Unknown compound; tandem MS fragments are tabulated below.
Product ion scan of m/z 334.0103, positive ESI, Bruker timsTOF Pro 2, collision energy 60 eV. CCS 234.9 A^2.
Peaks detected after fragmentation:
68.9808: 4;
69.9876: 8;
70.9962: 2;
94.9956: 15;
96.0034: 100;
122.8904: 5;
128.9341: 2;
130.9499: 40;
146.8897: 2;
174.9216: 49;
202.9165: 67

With [M+H]+ as the ion type, we get M = 334.0103 - 1.0073 = 333.0030.
Allowing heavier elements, C12H16BrNO3S fits at -1.2 ppm (RDBE 5).
MS2 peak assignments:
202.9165 C6H4BrOS+, loss of C6H13NO2
174.9216 C5H4BrS+, loss of C7H13NO3
96.0034 C5H4S+, loss of C7H13BrNO3
94.9956 C5H3S+, loss of C7H14BrNO3
In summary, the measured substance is CCC(C)C(NC(=O)c1cc(C)sc1Br)C(=O)O, of composition C12H16BrNO3S.
